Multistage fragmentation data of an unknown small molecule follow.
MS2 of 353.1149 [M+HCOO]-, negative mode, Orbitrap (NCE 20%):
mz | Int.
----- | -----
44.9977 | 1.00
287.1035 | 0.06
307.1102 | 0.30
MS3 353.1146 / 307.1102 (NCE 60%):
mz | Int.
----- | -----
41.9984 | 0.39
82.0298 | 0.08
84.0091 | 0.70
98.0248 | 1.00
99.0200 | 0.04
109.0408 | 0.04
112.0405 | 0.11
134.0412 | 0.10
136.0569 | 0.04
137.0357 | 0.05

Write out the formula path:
C16H18FN2O6-, minus CH2O2 gives C15H16FN2O4-
1. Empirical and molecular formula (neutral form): C15H17FN2O4
2. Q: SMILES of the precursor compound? O=C1CCC(=O)N1CC(=O)NCC(OC)c1cccc(F)c1
